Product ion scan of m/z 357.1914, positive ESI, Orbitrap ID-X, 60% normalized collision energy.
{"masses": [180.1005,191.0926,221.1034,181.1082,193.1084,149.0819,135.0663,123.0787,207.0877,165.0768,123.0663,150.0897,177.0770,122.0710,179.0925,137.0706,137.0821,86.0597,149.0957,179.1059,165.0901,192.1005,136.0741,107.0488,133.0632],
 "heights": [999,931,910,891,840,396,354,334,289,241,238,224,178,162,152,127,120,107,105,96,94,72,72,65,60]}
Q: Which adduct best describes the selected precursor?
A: [M+H]+
Q: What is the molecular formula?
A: C19H24N4O3
Q: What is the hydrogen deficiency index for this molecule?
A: 10
Q: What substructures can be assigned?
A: amide, benzene ring, morpholine, pyrimidine
Q: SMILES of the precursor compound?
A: CC(C)c1ccc(OCC(=O)Nc2cc(N3CCOCC3)ncn2)cc1
